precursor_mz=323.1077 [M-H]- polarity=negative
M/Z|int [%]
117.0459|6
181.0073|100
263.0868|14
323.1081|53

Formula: C15H20N2O4S
Precursor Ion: C15H19N2O4S-
Neutral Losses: C2H4O2 (acetic acid) to 263.0868
Smiles: CC(C)(C)CC(CC(=O)O)NS(=O)(=O)c1ccc(C#N)cc1
Instrument: Bruker timsTOF Pro 2
Collision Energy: 20 eV
Ccs: 173.7
